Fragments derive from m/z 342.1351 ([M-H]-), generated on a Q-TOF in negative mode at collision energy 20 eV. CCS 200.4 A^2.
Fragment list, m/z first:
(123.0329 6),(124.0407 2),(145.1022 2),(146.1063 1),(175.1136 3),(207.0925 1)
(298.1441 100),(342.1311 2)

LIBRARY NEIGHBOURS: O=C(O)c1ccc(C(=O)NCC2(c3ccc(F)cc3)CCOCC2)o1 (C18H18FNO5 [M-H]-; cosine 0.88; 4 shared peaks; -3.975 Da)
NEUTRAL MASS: 343.1420
FORMULA: C19H21NO5
NEUTRAL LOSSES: CO2 (carbon dioxide) to 298.1441
SMILES: O=C(O)c1ccc(C(=O)NCC2(c3ccccc3C)CCOCC2)o1
